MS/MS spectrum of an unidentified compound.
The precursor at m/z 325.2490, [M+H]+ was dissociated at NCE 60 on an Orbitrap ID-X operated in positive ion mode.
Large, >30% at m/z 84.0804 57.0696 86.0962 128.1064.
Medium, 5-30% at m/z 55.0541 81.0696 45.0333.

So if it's [M+H]+, the molecule itself is 325.2490 - 1.0073 = 324.2417 Da.
Formula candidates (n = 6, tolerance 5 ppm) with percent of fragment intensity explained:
C11H32N8OS -0.8 ppm, 91%
C18H32N2O3 +1.3 ppm, 100%
C16H34F2N2S +2.0 ppm, 70%
C15H33FN2O4 -2.2 ppm, 36%
C12H33N6O2P +4.5 ppm, 91%
Most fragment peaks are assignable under C18H32N2O3, so it is kept (+1.3 ppm, RDBE 4).
Which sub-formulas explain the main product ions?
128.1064 C7H14NO+, loss of C11H19NO2
86.0962 C5H12N+, loss of C13H21NO3
84.0804 C5H10N+, loss of C13H23NO3
57.0696 C4H9+, loss of C14H24N2O3; butyl cation
55.0541 C4H7+, loss of C14H26N2O3
Substructures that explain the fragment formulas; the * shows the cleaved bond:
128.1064 *CC1CN(*)CC(C)(C)O1
86.0962 *NCC1(*)CCC1
84.0804 *NCC1(*)CCC1
57.0696 *C1CCC1
Spectrum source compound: COCC1CN(C(=O)NCC2(C3CCC3)CCC2)CC(C)(C)O1, C18H32N2O3.
